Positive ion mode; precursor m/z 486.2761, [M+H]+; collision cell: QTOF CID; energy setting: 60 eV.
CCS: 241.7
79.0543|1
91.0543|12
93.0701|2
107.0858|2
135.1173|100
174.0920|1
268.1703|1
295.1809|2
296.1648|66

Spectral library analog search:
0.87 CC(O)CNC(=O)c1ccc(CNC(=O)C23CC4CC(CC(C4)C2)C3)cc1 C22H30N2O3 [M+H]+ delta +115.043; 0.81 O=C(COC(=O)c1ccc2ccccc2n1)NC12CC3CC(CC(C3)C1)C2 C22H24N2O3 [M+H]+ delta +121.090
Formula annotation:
C30H35N3O3
Which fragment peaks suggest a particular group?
91.0543 = benzyl/tropylium
Rings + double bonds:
15
What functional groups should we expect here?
amide, lactam, benzene ring
Structural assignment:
O=C(NC1CCN(Cc2ccccc2)C1=O)c1ccc(CNC(=O)C23CC4CC(CC(C4)C2)C3)cc1
